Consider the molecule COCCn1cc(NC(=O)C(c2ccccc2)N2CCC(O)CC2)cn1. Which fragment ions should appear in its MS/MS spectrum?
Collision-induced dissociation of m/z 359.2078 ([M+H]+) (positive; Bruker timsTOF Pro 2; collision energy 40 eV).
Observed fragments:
91.054[106] [C7H7+] 102.092[62] [C5H12NO+] 152.083[33] [C7H10N3O+] 155.062[33] [C10H7N2+] 157.077[53] [C10H9N2+] 171.091[59] [C11H11N2+] 172.088[41] [C10H10N3+] 181.077[37] 183.093[35] [C12H11N2+] 190.123[999] [C12H16NO+] 198.068[74] [C11H8N3O+] 198.103[82] [C12H12N3+] 199.078[107] [C13H11O2+] 226.098[103] [C13H12N3O+] 230.130[496] [C13H16N3O+] 258.125[178] [C14H16N3O2+]
Collision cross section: 184.5
